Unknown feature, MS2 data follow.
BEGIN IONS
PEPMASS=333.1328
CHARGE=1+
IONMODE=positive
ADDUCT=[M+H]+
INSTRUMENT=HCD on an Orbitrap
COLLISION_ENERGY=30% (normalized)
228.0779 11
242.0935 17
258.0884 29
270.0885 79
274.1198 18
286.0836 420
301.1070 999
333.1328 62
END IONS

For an [M+H]+ ion, the uncharged species has mass 333.1328 - 1.0073 = 332.1255 Da.
The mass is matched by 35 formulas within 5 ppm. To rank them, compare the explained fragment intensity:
C18H20O6 -1.4 ppm, 100%
C9H22FN4O6P -1.7 ppm, 99%
C16H22F2O3S -0.7 ppm, 98%
Candidate C18H20O6 preferred (-1.4 ppm, RDBE 9); candidates such as C9H22FN4O6P achieve the same coverage only with more heteroatom kinds.
MS2 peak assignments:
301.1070 C17H17O5+, loss of methanol (CH4O)
286.0836 C16H14O5+, loss of C2H7O
270.0885 C16H14O4+, loss of C2H7O2
Everything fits methyl 2',4',6,6'-tetramethoxy[1,1'-biphenyl]-3-carboxylate, C18H20O6, SMILES COC(=O)c1ccc(OC)c(-c2c(OC)cc(OC)cc2OC)c1.
